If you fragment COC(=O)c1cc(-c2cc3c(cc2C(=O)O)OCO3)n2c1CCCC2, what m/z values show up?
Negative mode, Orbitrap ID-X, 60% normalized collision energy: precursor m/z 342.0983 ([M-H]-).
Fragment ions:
144.0449 7 C9H6NO-
149.0090 11
153.0581 30
167.0499 7
170.0608 18
174.0564 6
180.0813 10
181.0893 17
182.0605 16
183.0689 14
197.0481 19 C12H7NO2-
208.0770 6 C14H10NO-
210.0563 13 C13H8NO2-
212.0716 100 C13H10NO2-
225.0798 12 C14H11NO2-
240.1032 31 C15H14NO2-
241.0747 23 C14H11NO3-
242.0824 28 C14H12NO3-
270.0772 12 C15H12NO4-
